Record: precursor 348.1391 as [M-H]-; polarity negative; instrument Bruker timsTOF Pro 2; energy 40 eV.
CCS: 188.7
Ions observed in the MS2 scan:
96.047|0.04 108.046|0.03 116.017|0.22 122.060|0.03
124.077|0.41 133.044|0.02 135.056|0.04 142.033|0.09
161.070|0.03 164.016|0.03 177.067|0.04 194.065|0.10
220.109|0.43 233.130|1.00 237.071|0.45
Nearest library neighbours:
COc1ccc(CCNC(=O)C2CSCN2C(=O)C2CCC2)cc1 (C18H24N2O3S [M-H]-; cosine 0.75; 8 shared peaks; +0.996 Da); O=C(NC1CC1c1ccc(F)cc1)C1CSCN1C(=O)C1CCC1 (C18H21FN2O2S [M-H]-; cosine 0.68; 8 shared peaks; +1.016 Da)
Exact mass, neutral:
349.1460
What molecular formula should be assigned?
C17H23N3O3S
Fragment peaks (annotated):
237.071 C11H13N2O2S-; 220.109 C11H14N3O2-; 124.077 C7H10NO-
Tentative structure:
COc1nc(C)ccc1CNC(=O)C1CSCN1C(=O)C1CCC1
